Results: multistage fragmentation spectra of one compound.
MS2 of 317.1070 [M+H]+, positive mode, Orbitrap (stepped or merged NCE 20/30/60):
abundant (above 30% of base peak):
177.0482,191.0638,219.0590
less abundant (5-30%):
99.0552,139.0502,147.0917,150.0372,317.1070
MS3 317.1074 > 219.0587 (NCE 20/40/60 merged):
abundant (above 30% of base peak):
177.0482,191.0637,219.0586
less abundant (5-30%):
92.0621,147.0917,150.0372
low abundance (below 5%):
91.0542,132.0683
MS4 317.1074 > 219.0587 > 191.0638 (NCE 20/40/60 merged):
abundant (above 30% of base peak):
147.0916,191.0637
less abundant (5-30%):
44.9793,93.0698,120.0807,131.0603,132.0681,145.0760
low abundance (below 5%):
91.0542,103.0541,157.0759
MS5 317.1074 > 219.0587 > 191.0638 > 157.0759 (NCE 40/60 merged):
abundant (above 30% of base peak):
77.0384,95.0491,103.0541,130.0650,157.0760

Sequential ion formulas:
C15H17N4O2S+ -(C4H6N2O)-> C11H11N2OS+ -(CO)-> C10H11N2S+ -(H2S)-> C10H9N2+
{"formula": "C15H16N4O2S", "smiles": "Cc1cc(NC(=O)CSc2nc3cc(C)c(C)cc3[nH]2)no1"}
